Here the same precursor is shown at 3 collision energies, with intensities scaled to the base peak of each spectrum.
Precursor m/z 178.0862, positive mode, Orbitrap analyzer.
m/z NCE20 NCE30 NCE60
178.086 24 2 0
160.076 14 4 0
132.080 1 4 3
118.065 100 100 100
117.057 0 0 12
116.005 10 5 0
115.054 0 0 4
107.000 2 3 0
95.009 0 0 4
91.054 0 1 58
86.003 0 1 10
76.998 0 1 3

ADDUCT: [M+H]+
FORMULA: C10H11NO2
SMILES: O=C(O)CC1CNc2ccccc21
